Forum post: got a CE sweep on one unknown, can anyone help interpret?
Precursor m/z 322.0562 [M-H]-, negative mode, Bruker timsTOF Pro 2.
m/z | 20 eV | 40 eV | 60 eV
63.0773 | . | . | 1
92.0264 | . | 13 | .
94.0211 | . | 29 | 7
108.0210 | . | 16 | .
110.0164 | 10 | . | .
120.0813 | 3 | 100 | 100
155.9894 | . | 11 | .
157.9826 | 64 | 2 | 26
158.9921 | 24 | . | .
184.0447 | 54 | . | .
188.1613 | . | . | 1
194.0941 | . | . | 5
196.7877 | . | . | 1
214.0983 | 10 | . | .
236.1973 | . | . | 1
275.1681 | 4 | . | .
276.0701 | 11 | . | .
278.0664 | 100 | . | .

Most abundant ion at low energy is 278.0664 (C14H13FNO2S-); at high energy it is 120.0813 (C8H10N-).
1. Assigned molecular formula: C15H14FNO4S
2. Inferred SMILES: Cc1ccc(N(C)S(=O)(=O)c2ccc(F)c(C(=O)O)c2)cc1
